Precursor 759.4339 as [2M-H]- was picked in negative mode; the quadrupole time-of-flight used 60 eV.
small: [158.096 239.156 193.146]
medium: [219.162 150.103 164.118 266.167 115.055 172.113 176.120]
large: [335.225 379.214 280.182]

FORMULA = C22H28N4O2
SMILES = CC(C)(C)c1cc(N2CCN(CC=Cc3ccccc3)CC2)nc(C(=O)O)n1
